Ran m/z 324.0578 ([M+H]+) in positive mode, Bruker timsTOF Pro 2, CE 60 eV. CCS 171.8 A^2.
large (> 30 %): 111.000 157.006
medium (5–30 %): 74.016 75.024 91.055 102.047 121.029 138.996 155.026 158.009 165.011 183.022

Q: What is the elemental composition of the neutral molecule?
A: C14H14ClN3O2S
Q: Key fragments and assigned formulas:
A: 155.026 C8H8ClO+; 121.029 C7H5O2+; 111.000 C4H3N2S+; 102.047 C8H6+; 91.055 C7H7+; 75.024 C6H3+; 74.016 C6H2+
Q: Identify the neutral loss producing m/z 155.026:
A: C6H7N3OS
Q: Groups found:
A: thioether; benzene ring; pyrimidine; aryl chloride
Q: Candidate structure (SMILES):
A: C1COc2c(Cl)cc(CSc3nc(C)cc(N)n3)cc2O1
